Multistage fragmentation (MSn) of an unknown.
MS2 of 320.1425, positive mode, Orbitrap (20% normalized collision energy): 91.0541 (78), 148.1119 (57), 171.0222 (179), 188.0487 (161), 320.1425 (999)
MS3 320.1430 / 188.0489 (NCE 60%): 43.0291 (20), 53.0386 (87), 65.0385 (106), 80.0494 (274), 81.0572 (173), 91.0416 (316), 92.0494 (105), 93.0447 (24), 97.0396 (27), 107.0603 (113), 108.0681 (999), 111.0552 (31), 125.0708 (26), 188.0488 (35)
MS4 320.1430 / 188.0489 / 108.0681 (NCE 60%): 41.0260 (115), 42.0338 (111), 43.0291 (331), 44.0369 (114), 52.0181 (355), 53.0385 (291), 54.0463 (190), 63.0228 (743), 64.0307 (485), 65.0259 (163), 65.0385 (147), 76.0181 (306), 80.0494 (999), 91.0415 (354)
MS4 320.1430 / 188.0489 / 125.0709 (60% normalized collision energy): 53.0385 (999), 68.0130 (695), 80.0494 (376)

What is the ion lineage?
C16H22N3O2S+, minus C10H12 gives C6H10N3O2S+, minus H2NO2S gives C6H8N2+
{"adduct": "[M+H]+", "formula": "C16H21N3O2S", "smiles": "Cc1cc(S(=O)(=O)NC(C)CCc2ccccc2)cnc1N"}
